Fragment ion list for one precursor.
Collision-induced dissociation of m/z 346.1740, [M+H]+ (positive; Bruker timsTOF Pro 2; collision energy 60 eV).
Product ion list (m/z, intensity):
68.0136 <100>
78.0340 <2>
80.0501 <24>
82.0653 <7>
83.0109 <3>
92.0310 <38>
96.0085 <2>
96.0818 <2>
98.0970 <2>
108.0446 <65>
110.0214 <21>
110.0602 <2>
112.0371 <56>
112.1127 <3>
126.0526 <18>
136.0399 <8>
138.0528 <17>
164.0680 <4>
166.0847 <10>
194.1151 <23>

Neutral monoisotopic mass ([M+H]+): 346.1740 - 1.0073 = 345.1667 Da
Even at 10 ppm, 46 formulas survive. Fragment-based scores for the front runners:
C16H22F3N3O2 +0.9 ppm, 100%
C14H19N9O2 +1.6 ppm, 100%
C13H23N5O6 +5.5 ppm, 100%
Fragment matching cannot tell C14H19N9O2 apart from C16H22F3N3O2; the correct formula is C16H22F3N3O2 (+0.9 ppm, RDBE 6).
Interpreting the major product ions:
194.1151 C9H15F3N+, loss of C7H8N2O2
112.0371 C3H5F3N+, loss of C13H18N2O2
108.0446 C6H6NO+, loss of C10H17F3N2O
92.0310 C3H4F2N+, loss of C13H19FN2O2
68.0136 C3H2NO+, loss of C13H21F3N2O
Which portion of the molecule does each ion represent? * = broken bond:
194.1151 *CCC1CCN(CC(F)(F)F)CC1
108.0446 *c1conc1C1CC1
68.0136 *c1conc1*
Assigned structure O=C(NCCC1CCN(CC(F)(F)F)CC1)c1conc1C1CC1; molecular formula C16H22F3N3O2.
